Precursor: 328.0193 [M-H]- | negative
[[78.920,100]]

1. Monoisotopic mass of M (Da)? 329.0263
2. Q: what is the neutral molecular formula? C13H16BrNO4
3. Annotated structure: O=C(O)CC1CCCN(C(=O)c2coc(Br)c2)CC1
4. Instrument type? Bruker timsTOF Pro 2
5. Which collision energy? 60 eV
6. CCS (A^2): 169.0
